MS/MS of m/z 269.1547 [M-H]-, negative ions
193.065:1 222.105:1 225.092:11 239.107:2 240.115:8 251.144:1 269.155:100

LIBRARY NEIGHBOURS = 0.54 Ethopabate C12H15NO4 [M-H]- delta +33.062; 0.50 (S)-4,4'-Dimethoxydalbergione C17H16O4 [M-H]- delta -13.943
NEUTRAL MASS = 270.1620
FORMULA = C18H22O2
FRAGMENTS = 240.115 C16H16O2-; 225.092 C15H13O2-
CLASS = Benzenoids / Benzene and substituted derivatives
SMILES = CCCc1ccc(O)c(-c2cc(CCC)ccc2O)c1
NAME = Tetrahydromagnolol
INSTRUMENT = Orbitrap ID-X
COLLISION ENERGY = stepped or merged NCE 20/60
